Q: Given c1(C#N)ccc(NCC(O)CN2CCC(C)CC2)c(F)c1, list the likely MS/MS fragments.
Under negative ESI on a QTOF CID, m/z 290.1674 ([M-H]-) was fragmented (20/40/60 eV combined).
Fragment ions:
S 30-100%:
100.020	120.026 [C7H3FN-]	135.037 [C7H4FN2-]	270.161 [C16H20N3O-]	290.167 [C16H21FN3O-]
M 5-30%:
102.035 [C7H4N-]	149.052 [C8H6FN2-]	171.056 [C10H7N2O-]
W 0-5%:
74.006	115.030 [C7H3N2-]	132.032
Ion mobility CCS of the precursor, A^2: 176.2
